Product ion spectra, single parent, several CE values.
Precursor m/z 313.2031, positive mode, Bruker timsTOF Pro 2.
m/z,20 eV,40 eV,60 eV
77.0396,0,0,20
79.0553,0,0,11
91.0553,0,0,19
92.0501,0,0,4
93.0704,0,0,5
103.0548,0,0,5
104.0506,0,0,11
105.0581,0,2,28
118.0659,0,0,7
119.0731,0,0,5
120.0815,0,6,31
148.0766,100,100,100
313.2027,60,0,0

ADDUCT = [M+H]+
FORMULA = C18H24N4O
NAME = N,N-dimethyl-4-[3-(1-methyl-1H-imidazol-2-yl)piperidine-1-carbonyl]aniline
SMILES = CN(C)c1ccc(C(=O)N2CCCC(c3nccn3C)C2)cc1
